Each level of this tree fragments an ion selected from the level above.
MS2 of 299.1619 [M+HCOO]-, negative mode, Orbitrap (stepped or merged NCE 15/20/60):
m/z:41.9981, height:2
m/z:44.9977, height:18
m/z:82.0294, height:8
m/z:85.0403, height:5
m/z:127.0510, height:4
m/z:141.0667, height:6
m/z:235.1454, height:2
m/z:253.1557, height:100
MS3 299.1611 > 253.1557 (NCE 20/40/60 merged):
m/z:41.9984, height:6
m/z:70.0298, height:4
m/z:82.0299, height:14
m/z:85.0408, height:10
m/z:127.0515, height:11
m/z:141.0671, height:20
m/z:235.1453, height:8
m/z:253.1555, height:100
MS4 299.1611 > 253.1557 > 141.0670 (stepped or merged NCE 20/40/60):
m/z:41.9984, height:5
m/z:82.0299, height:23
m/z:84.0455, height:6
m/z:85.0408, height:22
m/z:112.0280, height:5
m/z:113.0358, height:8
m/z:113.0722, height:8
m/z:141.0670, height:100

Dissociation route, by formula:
C14H23N2O5- -(CH2O2)-> C13H21N2O3- -(C7H12O)-> C6H9N2O2-
Question: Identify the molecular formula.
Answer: C13H22N2O3
Question: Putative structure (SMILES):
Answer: CC1CCCC(O)(CNC(=O)C2CCC(=O)N2)C1
